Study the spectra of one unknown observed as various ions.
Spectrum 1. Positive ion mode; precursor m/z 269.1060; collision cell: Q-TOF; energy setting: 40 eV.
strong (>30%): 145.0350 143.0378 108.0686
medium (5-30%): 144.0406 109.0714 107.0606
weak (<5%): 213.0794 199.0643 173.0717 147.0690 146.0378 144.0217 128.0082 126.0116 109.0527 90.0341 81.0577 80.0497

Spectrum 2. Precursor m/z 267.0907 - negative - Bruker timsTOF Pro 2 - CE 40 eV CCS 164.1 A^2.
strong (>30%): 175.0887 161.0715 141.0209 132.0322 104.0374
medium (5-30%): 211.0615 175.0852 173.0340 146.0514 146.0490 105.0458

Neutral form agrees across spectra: 268.0987 from 269.1060 as [M+H]+, 268.0980 from 267.0907 as [M-H]-.
- Formula: C13H17ClN2O2
- What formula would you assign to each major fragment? from the [M+H]+ precursor, 143.0378 C6H8ClN2+, 126.0116 C6H5ClN+, 107.0606 C6H7N2+
- Enter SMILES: CCCC(=O)Nc1ccc(Cl)c(NC(=O)CC)c1
